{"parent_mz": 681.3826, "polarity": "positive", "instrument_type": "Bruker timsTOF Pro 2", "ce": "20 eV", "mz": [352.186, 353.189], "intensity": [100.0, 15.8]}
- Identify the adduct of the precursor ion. [2M+Na]+
- Composition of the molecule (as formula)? C16H23N7O
